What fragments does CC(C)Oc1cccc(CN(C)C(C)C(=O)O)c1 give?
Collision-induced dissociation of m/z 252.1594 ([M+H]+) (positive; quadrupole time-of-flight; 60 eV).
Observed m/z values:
- major: 77.040 [C6H5+], 107.050 [C7H7O+]
- moderate: 79.056 [C6H7+]
- minor: 81.035 [C5H5O+]
CCS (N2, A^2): 163.4
